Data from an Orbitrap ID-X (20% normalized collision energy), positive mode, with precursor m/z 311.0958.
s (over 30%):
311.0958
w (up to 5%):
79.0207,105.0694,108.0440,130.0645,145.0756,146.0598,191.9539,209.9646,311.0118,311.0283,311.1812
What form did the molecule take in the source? [M+H]+. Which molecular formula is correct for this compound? C16H14N4OS. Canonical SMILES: Cc1occc1-c1nnc2sc(CCc3ccccc3)nn12.
